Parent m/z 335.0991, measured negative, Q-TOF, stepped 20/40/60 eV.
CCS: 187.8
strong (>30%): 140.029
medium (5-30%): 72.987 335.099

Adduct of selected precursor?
[M-H]-
Uncharged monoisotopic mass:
336.1056
Which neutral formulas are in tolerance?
C7H19ClF2N8OS (+1.4 ppm), C15H17FN4O2S (+2.2 ppm), C8H17F4N6O2P (-6.8 ppm); 84 CHNOPSFCl formulas within 10 ppm
Molecular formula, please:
C15H17FN4O2S
Candidate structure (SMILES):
COc1ccc(C(C)NC(=O)Nc2nnc(C3CC3)s2)cc1F
